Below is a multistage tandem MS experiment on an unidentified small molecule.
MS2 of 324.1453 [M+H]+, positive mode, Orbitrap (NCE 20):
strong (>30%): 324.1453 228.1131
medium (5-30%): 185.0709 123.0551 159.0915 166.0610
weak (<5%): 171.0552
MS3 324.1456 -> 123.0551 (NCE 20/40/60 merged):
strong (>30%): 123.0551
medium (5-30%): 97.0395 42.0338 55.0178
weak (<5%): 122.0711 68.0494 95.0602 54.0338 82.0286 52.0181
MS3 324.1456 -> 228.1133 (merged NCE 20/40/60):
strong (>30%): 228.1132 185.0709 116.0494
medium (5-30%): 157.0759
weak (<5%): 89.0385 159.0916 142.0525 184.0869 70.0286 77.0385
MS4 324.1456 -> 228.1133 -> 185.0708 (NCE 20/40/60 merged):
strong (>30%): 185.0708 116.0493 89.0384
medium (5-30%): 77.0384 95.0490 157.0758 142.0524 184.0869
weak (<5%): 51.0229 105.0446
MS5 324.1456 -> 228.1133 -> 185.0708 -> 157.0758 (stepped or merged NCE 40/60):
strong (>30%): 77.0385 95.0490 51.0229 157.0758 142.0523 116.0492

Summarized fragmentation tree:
C17H18N5O2+ -(C11H11N3O)-> C6H7N2O+
C17H18N5O2+ -(C4H4N2O)-> C13H14N3O+ -(C2H5N)-> C11H9N2O+ -(CO)-> C10H9N2+
formula: C17H17N5O2
smiles: c1(C(=O)NCCn2ncccc2=O)cc(-c2ccccc2)nn1C
